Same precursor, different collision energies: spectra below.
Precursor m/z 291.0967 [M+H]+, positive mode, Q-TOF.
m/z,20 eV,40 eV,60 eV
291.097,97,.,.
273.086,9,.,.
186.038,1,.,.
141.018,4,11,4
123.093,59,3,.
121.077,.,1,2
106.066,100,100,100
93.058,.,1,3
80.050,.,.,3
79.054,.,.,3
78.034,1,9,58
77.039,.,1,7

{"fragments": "141.018 C7H6FS+; 78.034 C5H4N+", "formula": "C15H15FN2OS", "smiles": "CC(NC(=O)CSc1ccc(F)cc1)c1ccccn1"}
